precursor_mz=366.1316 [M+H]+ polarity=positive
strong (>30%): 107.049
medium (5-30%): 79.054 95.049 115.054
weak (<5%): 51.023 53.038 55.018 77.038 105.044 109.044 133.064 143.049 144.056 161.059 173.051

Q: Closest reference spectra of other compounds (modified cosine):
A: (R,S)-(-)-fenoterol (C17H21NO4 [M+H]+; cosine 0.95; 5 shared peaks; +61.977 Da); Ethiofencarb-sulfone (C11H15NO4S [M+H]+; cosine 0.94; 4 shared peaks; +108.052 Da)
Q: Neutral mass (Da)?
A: 365.1239
Q: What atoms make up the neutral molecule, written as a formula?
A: C19H18F3NO3
Q: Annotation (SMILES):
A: CN(Cc1cccc(O)c1)C(=O)C1CC1c1ccccc1OC(F)(F)F
Q: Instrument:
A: Orbitrap ID-X
Q: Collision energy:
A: NCE 60%
